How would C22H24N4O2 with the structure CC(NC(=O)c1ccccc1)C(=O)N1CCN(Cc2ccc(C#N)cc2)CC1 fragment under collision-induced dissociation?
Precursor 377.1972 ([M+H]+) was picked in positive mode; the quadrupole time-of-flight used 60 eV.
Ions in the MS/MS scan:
	77.0389 (24)
	85.0764 (14)
	89.0390 (5)
	105.0338 (100)
	116.0498 (41)
	202.1344 (3)
